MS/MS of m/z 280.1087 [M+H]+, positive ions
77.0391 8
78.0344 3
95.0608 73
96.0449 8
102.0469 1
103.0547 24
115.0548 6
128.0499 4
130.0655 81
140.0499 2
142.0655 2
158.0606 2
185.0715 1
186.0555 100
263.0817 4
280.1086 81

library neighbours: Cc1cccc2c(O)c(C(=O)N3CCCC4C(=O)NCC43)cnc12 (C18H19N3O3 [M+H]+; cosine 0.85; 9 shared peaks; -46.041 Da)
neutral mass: 279.1008
formula: C16H13N3O2
rdbe: 12
smiles: Cc1c(C(=O)Nc2ccncc2)c(O)nc2ccccc12
instrument: Bruker timsTOF Pro 2
collision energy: 20/40/60 eV combined
ccs: 164.4
